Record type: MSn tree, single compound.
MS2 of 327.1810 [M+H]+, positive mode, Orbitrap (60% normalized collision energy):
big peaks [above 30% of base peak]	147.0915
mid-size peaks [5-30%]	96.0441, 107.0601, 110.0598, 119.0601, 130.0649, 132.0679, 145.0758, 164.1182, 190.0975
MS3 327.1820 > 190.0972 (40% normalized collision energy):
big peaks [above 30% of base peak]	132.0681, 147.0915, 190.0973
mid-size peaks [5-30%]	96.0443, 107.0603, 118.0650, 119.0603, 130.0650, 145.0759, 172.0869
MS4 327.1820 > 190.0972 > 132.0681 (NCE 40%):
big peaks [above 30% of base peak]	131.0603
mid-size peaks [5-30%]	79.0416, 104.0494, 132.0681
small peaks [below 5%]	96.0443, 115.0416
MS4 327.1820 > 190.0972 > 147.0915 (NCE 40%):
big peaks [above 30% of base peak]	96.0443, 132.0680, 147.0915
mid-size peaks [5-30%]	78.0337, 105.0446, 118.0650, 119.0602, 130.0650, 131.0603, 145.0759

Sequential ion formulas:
C18H23N4O2+ -(C8H11NO)-> C10H12N3O+ -(C2H4NO)-> C8H8N2+
C18H23N4O2+ -(C8H11NO)-> C10H12N3O+ -(CHNO)-> C9H11N2+
formula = C18H22N4O2
smiles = CCOc1cccc(NC(=O)NC2CCN(c3ccccn3)C2)c1
